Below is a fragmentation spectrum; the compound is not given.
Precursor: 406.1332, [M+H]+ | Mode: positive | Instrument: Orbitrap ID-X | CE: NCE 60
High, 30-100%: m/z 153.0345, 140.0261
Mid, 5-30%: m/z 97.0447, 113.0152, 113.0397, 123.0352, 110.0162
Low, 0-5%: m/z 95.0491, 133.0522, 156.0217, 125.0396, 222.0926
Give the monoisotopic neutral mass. 405.1255. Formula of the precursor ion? C20H22ClFN3O3+. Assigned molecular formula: C20H21ClFN3O3. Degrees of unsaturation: 11. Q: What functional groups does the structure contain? amide, methoxy, tertiary amine, benzene ring, piperazine, aryl fluoride, aryl chloride. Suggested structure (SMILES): COc1ccc(F)cc1C(=O)N1CCN(C(C(N)=O)c2ccc(Cl)cc2)CC1.
